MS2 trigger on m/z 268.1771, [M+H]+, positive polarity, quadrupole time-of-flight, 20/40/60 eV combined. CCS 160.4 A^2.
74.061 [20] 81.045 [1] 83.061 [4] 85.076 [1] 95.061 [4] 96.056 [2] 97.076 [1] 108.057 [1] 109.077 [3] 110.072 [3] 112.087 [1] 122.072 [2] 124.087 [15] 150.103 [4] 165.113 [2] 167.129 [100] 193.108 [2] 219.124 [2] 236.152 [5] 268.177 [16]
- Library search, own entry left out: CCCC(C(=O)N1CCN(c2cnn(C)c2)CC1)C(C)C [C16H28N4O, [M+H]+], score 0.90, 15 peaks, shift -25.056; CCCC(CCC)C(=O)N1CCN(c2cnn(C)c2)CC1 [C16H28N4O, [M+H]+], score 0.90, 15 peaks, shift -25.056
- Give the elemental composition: C12H21N5O2
- Annotate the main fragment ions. 167.129 C8H15N4+, 124.087 C6H10N3+, 74.061 C3H8NO+
- What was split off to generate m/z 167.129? C4H7NO2
- Propose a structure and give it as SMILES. COCC(N)C(=O)N1CCN(c2cnn(C)c2)CC1
